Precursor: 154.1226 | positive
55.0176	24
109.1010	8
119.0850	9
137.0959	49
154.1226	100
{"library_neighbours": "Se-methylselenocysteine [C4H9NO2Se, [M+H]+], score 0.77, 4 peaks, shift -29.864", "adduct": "[M+H-H2O]+", "neutral_mass": "171.1259", "formula": "C9H17NO2", "class": "Organic acids and derivatives > Carboxylic acids and derivatives > Amino acids, peptides, and analogues", "smiles": "NCC1(CC(=O)O)CCCCC1", "name": "gabapentin", "instrument": "Orbitrap ID-X", "collision_energy": "20% (normalized)"}
